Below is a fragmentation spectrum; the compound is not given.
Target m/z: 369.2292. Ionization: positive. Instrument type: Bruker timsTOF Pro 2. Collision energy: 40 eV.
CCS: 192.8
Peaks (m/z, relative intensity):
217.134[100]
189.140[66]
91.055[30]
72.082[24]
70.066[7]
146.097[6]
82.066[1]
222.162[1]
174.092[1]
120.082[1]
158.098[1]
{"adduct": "[M+H]+", "precursor_ion": "C21H29N4O2+", "formula": "C21H28N4O2", "smiles": "CN(Cc1noc(C2CCCCC2)n1)C1CCN(Cc2ccccc2)C1=O"}
